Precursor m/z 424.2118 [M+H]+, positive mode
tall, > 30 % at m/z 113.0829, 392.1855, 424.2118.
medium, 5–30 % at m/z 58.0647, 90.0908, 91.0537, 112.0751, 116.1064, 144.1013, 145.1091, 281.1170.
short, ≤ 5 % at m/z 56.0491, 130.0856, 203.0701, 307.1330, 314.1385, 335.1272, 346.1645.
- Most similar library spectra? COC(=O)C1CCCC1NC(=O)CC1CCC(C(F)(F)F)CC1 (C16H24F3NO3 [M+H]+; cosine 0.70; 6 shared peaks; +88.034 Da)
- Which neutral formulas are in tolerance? C25H29NO5 (-0.1 ppm), C20H32F3NO3S (-2.3 ppm), C20H38ClNO2S2 (+3.0 ppm), C13H32F2N5O6P (-3.1 ppm); 48 CHNOPSFCl formulas within 5 ppm
- Give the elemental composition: C25H29NO5
- Main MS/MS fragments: 392.1855 C24H26NO4+, 281.1170 C18H17O3+, 144.1013 C7H14NO2+, 116.1064 C6H14NO+, 113.0829 C6H11NO+, 112.0751 C6H10NO+, 91.0537 C7H7+, 90.0908 C4H12NO+
- Neutral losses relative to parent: CH4O (methanol) to 392.1855
- Compound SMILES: O(c1cc(C)cc2oc(=O)c(Cc3ccccc3)c(C)c12)C(C)C(=O)NCCCOC
- Which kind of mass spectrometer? Orbitrap ID-X
- Collision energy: NCE 20
